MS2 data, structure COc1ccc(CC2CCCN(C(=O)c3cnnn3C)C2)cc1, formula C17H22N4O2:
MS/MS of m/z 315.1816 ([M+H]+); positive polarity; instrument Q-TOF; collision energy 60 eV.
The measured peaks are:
Strong, 30-100%: 121.0651
Medium, 5-30%: 91.0542 77.0386 78.0461 147.0806 115.0542
Weak, 0-5%: 107.0490 132.0572 117.0702 106.0415 145.0646 131.0494 146.0724 159.0798 105.0698 79.0534 103.0545 135.0807
Collision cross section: 169.1
